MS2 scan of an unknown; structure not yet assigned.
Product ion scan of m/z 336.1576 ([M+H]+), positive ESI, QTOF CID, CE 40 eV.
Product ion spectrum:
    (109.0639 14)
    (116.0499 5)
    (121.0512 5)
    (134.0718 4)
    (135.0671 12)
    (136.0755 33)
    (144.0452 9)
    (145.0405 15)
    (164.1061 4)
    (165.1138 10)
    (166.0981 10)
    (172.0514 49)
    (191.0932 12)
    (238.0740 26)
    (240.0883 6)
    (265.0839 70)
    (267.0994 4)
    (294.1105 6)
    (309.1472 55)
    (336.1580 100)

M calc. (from [M+H]+): 336.1576 - 1.0073 = 335.1503 Da
Even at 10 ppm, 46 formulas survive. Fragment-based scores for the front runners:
C14H18FN7O2 -0.8 ppm, 76%
C15H22N5O2P -2.4 ppm, 76%
C17H17N7O +2.6 ppm, 91%
best_formula=C17H17N7O ppm_error=+2.6 rdbe=13
Interpreting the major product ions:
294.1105 C14H12N7O+, loss of C3H6
265.0839 C13H9N6O+, loss of pyrrolidine (C4H9N)
191.0932 C9H11N4O+, loss of C8H7N3
172.0514 C9H6N3O+, loss of C8H12N4
165.1138 C8H13N4+, loss of C9H5N3O
135.0671 C6H7N4+, loss of C11H11N3O
121.0512 C5H5N4+, loss of C12H13N3O
Pieces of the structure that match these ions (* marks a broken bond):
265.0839 *c1ncncc1NC(=O)c1ccc(-n2cnnc2)cc1
191.0932 *C(=O)Nc1cncnc1N1CCCC1
172.0514 *C(=O)c1ccc(-n2cnnc2)cc1
165.1138 *Nc1cncnc1N1CCCC1
Correct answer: O=C(Nc1cncnc1N1CCCC1)c1ccc(-n2cnnc2)cc1 with formula C17H17N7O
